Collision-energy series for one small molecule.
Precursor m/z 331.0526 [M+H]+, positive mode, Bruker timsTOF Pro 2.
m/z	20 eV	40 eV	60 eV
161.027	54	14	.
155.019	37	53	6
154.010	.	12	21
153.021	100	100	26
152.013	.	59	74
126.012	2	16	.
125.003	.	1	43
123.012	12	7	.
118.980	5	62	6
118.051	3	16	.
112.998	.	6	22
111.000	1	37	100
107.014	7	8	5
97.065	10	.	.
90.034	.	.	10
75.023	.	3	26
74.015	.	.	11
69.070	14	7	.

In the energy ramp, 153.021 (C7H6ClN2+) starts as the base peak and 111.000 (C6H4Cl+) ends as it.
Fragments: 153.021 C7H6ClN2+, 152.013 C10H2NO+, 123.012 C3H7O3S+, 111.000 C6H4Cl+, 75.023 C6H3+, 74.015 C6H2+
Formula: C13H15ClN2O4S
Smiles: CC(c1nc(-c2ccc(Cl)cc2)no1)S(=O)(=O)CCCO
